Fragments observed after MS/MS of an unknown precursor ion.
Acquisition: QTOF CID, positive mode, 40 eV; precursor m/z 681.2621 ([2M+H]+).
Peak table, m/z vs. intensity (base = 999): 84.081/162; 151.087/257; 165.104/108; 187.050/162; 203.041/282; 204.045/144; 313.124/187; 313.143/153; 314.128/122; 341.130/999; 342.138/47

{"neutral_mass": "340.1259", "precursor_ion": "C28H31F6N12O2+", "formula": "C14H15F3N6O", "groups": "amide, primary amine, pyridine, piperidine, trifluoromethyl", "smiles": "NC1CCCN(C(=O)c2cn(-c3ccc(C(F)(F)F)cn3)nn2)C1"}
